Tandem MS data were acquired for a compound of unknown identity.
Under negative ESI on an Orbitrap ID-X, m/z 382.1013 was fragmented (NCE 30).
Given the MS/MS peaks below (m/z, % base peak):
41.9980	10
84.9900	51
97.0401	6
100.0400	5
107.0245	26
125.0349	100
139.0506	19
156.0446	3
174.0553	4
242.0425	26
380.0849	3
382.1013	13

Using [M-H]-, the arithmetic 382.1013 + 1.0073 gives 383.1086 Da for M.
Accurate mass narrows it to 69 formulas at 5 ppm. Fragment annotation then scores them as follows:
C12H17ClF3N7O2 +0.4 ppm, 98%
C11H17F3N7O3P +0.8 ppm, 99%
C17H16F3N3O4 -1.9 ppm, 100%
C10H13F4N9O3 +2.2 ppm, 89%
With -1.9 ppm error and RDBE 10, C17H16F3N3O4 fits the fragments better than the alternatives.
Taking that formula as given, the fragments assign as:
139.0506 C6H7N2O2-, loss of C11H8F3NO2
125.0349 C5H5N2O2-, loss of C12H10F3NO2
107.0245 C5H3N2O-, loss of C12H12F3NO3
84.9900 CF3O-, loss of C16H15N3O3
41.9980 CNO-, loss of C16H15F3N2O3; cyanate
Fragment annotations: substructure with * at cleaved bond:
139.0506 *Cn1cc(C(=O)OC)cn1
125.0349 *n1cc(C(=O)OC)cn1
84.9900 *OC(F)(F)F
This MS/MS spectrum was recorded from COC(=O)c1cnn(CC(=O)NC2(c3ccc(OC(F)(F)F)cc3)CC2)c1, which has the formula C17H16F3N3O4.
